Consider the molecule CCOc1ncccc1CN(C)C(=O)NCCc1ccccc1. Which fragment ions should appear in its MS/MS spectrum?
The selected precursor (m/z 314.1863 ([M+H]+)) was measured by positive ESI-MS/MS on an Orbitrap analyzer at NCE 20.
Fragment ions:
**High, >30%** 136.0751 [C8H10NO+],139.0860 [C7H11N2O+]
**Mid, 5-30%** 108.0438 [C6H6NO+],314.1864 [C18H24N3O2+]
**Low, <5%** 110.0595 [C6H8NO+],167.1175 [C9H15N2O+],258.1599 [C15H20N3O+]
